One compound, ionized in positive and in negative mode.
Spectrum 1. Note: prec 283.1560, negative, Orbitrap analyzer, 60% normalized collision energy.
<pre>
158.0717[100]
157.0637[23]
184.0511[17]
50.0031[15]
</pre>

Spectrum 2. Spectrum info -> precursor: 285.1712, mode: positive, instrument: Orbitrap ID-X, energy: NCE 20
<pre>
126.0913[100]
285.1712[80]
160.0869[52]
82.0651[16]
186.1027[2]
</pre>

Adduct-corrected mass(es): 284.1633 from 283.1560 as [M-H]-, 284.1639 from 285.1712 as [M+H]+.
formula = C16H20N4O
fragments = from the [M+H]+ precursor, 160.0869 C9H10N3+; 126.0913 C7H12NO+; 82.0651 C5H8N+
smiles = C1NCCC1CCC(=O)Nc1ccc(-n2cccn2)cc1
